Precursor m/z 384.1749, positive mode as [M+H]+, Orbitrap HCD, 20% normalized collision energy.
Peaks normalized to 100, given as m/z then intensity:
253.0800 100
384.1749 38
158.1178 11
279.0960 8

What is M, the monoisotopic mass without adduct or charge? 383.1667
Elemental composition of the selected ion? C21H26N3O2S+
Determine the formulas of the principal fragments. 279.0960 C17H15N2S+, 253.0800 C15H13N2S+, 158.1178 C8H16NO2+
Which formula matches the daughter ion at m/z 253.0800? C15H13N2S+
Neutral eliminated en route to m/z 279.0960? C4H11NO2
Formula: C21H25N3O2S
Rings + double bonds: 11
How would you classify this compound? Organoheterocyclic compounds > Benzothiazepines > Dibenzothiazepines
What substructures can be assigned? alcohol, tertiary amine, benzene ring, piperazine
Tentative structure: OCCOCCN1CCN(C2=Nc3ccccc3Sc3ccccc32)CC1
Library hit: quetiapine
